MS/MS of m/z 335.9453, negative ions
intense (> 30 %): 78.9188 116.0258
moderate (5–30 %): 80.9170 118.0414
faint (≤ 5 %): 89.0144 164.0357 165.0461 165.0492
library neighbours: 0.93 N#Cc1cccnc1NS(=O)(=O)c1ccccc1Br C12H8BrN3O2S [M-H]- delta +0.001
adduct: [M-H]-
formula: C12H8BrN3O2S
fragments: 118.0414 C6H4N3-; 116.0258 C6H2N3-; 89.0144 C5HN2-; 78.9188 Br-
smiles: N#Cc1ccnc(NS(=O)(=O)c2ccccc2Br)c1
instrument: Bruker timsTOF Pro 2
collision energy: 60 eV
ccs: 159.8
